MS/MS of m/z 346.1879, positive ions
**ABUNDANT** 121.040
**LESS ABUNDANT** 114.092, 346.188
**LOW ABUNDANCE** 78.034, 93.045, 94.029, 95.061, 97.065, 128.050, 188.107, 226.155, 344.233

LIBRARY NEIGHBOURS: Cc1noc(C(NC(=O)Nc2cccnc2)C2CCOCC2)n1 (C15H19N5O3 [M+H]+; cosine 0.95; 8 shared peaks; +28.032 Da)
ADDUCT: [M+H]+
CANDIDATE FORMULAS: C17H23N5O3 (+1.5 ppm), C15H25F2N5S (+2.2 ppm), C13H27F3N3O2P (+3.8 ppm), C17H26ClF2N3 (+6.6 ppm); 37 CHNOPSFCl formulas within 10 ppm
FORMULA: C17H23N5O3
FRAGMENTS: 226.155 C11H20N3O2+; 121.040 C6H5N2O+; 114.092 C6H12NO+; 97.065 C6H9O+; 95.061 C5H7N2+
RDBE: 9
SMILES: o1nc(C(C)C)nc1C(NC(=O)Nc1cccnc1)C1CCOCC1
INSTRUMENT: Bruker timsTOF Pro 2
COLLISION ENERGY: stepped 20/40/60 eV
CCS: 192.9
